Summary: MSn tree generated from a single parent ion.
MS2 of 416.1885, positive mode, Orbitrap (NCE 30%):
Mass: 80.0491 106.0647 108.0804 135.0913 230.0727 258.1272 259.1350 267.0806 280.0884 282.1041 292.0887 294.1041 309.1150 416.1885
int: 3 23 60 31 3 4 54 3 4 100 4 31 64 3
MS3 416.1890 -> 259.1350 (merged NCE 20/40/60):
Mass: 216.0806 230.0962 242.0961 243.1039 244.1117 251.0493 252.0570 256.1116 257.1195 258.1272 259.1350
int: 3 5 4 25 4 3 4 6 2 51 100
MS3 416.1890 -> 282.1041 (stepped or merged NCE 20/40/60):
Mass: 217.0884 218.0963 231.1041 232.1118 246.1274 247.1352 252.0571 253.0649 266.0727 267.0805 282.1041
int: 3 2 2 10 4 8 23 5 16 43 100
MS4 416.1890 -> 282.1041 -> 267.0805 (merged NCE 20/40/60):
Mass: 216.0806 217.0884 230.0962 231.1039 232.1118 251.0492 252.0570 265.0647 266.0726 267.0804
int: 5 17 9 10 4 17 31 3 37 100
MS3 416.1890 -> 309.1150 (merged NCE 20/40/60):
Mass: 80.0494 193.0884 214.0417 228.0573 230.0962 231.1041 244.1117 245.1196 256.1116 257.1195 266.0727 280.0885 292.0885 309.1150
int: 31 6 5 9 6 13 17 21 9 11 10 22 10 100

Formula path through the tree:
C26H27ClN3+ -(C7H10ClN2)-> C19H17N+
C26H27ClN3+ -(C8H10N2)-> C18H17ClN+ -(CH3)-> C17H14ClN+
C26H27ClN3+ -(C7H9N)-> C19H18ClN2+
Adduct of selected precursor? [M+H]+
Assigned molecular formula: C26H26ClN3
State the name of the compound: Rupatadine
Compound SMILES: Cc1cncc(CN2CCC(=C3c4ccc(Cl)cc4CCc4cccnc43)CC2)c1
